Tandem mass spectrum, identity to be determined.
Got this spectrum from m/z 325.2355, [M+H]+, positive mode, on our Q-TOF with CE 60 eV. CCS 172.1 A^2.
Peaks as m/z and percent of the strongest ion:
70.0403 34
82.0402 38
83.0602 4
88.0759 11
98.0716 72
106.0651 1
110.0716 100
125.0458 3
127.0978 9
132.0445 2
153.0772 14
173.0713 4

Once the [M+H]+ adduct is accounted for, M = 325.2355 - 1.0073 = 324.2282 Da.
10 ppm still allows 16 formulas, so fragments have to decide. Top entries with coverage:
C15H28N6O2 +2.6 ppm, 98%
C20H30F2O +5.4 ppm, 84%
C19H32O4 -5.7 ppm, 84%
C20H28N4 -9.8 ppm, 93%
In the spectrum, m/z 153.0772 is attributed to C6H9N4O+ from C15H28N6O2, which C20H28N4 cannot reproduce.
Looks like C15H28N6O2 is the answer: fragments fit, +2.6 ppm, RDBE 5.
Fragment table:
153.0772 C6H9N4O+, loss of C9H20N2O
127.0978 C5H11N4+, loss of C10H18N2O2
110.0716 C5H8N3+, loss of C10H21N3O2
98.0716 C4H8N3+, loss of C11H21N3O2
88.0759 C4H10NO+, loss of C11H19N5O
82.0402 C3H4N3+, loss of C12H25N3O2
70.0403 C2H4N3+, loss of C13H25N3O2
Cleaved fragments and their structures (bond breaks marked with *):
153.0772 *C(=O)NCc1nncn1CC
127.0978 *NCc1nncn1CC
110.0716 *Cc1nncn1CC
98.0716 *c1nncn1CC
Identified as 3-[(4-ethyl-4H-1,2,4-triazol-3-yl)methyl]-1-[2-methyl-2-(morpholin-4-yl)butyl]urea (C15H28N6O2); SMILES: CCn1cnnc1CNC(=O)NCC(C)(CC)N1CCOCC1
